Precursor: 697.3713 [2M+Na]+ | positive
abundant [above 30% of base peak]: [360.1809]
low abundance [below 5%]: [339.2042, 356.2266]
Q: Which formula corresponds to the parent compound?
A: C19H23N5O
Q: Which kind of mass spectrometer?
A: Bruker timsTOF Pro 2
Q: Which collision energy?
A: 20/40/60 eV combined
Q: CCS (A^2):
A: 262.4
